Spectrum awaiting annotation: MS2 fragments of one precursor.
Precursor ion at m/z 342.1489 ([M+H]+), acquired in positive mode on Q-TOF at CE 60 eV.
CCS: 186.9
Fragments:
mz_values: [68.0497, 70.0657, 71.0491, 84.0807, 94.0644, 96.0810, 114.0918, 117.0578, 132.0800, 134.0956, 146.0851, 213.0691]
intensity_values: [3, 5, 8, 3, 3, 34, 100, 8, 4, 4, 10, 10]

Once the [M+H]+ adduct is accounted for, M = 342.1489 - 1.0073 = 341.1416 Da.
Accurate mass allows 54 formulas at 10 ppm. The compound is C15H23N3O4S (+2.0 ppm, 6 rings plus double bonds).
Assign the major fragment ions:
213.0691 C9H13N2O2S+, loss of C6H11NO2
146.0851 C9H10N2+, loss of C6H14NO4S
117.0578 C8H7N+, loss of C7H17N2O4S
114.0918 C6H12NO+, loss of C9H12N2O3S
96.0810 C6H10N+, loss of C9H14N2O4S
Fragment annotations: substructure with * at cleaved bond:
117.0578 *Nc1cc(*)cc(C)c1C
114.0918 *CN1CCC(O)CC1
96.0810 *CN1CCC(*)CC1
Record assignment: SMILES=c1(C)c(C)cc(S(N)(=O)=O)cc1NC(=O)CN1CCC(O)CC1; formula=C15H23N3O4S
